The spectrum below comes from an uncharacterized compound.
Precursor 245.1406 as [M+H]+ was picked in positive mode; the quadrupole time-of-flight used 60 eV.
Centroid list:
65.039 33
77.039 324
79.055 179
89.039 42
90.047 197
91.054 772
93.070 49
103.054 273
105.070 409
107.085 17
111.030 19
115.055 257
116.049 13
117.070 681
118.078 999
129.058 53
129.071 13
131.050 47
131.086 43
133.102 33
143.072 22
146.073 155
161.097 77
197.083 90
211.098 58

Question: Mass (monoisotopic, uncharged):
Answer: 244.1324
Question: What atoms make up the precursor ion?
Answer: C13H17N4O+
Question: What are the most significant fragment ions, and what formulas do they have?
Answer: 211.098 C12H11N4+; 197.083 C11H9N4+; 161.097 C11H13O+; 118.078 C9H10+; 117.070 C9H9+; 115.055 C9H7+; 79.055 C6H7+; 77.039 C6H5+
Question: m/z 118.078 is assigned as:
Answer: C9H10+
Question: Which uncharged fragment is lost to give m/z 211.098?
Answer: CH6O
Question: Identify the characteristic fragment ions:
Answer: 77.039 = phenyl
Question: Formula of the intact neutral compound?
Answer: C13H16N4O
Question: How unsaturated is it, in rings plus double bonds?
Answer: 8
Question: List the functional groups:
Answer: amide; benzene ring
Question: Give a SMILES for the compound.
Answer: CC(C)(C)c1ccc(C(=O)Nc2nnc[nH]2)cc1
Question: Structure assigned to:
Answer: 4-tert-butyl-N-(4H-1,2,4-triazol-3-yl)benzamide
